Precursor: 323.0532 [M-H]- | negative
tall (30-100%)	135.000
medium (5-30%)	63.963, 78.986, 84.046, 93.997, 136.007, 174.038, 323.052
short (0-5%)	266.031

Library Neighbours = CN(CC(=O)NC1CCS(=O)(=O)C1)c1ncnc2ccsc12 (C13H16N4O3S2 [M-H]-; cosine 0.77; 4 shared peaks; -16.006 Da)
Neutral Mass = 324.0602
Formula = C14H16N2O3S2
Fragments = 174.038 C10H8NS-; 136.007 C3H6NO3S-; 135.000 C3H5NO3S-; 93.997 CH4NO2S-; 78.986 CH3O2S-; 63.963 O2S-
Groups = amide; sulfone; benzene ring; thiazole
Smiles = CNC(=O)CS(=O)(=O)Cc1sc(-c2ccccc2)nc1C
Name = N-methyl-2-[(4-methyl-2-phenyl-1,3-thiazol-5-yl)methanesulfonyl]acetamide
Instrument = Bruker timsTOF Pro 2
Collision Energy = 20 eV
Ccs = 175.1
